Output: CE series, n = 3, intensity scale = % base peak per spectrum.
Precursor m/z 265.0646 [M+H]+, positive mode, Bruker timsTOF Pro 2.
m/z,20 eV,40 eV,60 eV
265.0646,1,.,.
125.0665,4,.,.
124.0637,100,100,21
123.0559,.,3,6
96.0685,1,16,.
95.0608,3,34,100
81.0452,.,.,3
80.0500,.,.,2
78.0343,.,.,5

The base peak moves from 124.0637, C6H8N2O+, at the lowest energy to 95.0608, C5H7N2+, at the highest.
1. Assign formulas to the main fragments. 124.0637 C6H8N2O+, 96.0685 C5H8N2+, 95.0608 C5H7N2+
2. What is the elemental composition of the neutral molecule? C12H12N2O3S
3. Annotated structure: Cc1ccc(NS(=O)(=O)c2ccccc2)c(O)n1
